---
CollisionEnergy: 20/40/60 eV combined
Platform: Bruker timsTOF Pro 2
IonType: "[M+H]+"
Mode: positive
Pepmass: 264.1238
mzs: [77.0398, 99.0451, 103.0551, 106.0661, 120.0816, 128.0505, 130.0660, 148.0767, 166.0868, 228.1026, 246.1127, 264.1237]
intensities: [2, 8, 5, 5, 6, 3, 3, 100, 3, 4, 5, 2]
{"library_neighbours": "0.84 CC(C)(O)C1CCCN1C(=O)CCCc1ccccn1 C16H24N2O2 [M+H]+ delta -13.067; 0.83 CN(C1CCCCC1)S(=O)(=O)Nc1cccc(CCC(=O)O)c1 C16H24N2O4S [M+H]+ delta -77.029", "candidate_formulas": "C14H17NO4 (+2.9 ppm), C12H14FN5O (-6.5 ppm), C7H14FN7O3 (+8.8 ppm), C5H16F3N7S (+9.6 ppm); 16 CHNOPSFCl formulas within 10 ppm", "formula": "C14H17NO4", "fragments": "148.0767 C9H10NO+, 120.0816 C8H10N+, 99.0451 C5H7O2+", "smiles": "O=C(O)CCc1cccc(NC(=O)C2CCOC2)c1"}
